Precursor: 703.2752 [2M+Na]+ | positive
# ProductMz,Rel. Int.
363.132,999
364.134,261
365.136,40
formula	C19H20N2O4
instrument	Bruker timsTOF Pro 2
collision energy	stepped 20/40/60 eV
ccs	275.6
